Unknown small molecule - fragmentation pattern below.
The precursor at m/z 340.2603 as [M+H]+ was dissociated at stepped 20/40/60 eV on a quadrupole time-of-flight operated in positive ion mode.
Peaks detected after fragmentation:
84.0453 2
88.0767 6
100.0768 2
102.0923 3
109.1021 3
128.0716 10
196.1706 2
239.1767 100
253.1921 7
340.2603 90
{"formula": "C18H33N3O3", "rdbe": "4", "smiles": "N1(C(=O)NCC2(CN3CCOCC3)CCCCC2)CCCOCC1"}
